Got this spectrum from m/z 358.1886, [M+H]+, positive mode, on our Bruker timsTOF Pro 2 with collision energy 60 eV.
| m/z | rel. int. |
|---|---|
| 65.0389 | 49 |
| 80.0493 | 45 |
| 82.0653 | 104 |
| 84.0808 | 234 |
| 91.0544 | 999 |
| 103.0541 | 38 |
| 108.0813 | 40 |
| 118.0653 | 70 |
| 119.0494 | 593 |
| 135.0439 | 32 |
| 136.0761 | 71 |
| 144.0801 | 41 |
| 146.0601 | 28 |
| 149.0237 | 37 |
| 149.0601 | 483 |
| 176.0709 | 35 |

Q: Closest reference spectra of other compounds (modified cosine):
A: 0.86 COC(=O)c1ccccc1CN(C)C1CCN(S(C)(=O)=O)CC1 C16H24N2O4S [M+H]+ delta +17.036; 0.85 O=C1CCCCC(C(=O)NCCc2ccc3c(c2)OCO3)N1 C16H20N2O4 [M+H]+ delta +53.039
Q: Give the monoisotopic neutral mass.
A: 357.1801
Q: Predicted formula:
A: C18H23N5O3
Q: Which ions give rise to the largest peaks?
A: 149.0601 C9H9O2+; 119.0494 C8H7O+; 91.0544 C7H7+
Q: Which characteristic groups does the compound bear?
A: amide, secondary amine, benzene ring, piperidine
Q: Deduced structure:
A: Cc1c(C(=O)NC(C)c2ccc3c(c2)OCO3)nnn1C1CCNCC1
